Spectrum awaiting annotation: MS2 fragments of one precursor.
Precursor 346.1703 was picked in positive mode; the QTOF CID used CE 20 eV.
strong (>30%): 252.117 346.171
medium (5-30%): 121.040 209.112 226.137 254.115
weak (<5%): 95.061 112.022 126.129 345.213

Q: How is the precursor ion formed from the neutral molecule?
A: [M+H]+
Q: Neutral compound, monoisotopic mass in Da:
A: 345.1623
Q: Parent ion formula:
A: C17H24N5OS+
Q: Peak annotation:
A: 252.117 C12H18N3OS+, 226.137 C11H20N3S+, 209.112 C11H17N2S+, 121.040 C6H5N2O+
Q: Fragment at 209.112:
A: C11H17N2S+
Q: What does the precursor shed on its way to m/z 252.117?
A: C5H6N2
Q: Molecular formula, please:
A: C17H23N5OS
Q: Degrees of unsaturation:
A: 9
Q: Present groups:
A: tertiary amine; urea; pyridine; piperidine; thiazole
Q: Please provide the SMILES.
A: Cc1nc(CN2CCC(CNC(=O)Nc3cccnc3)CC2)cs1
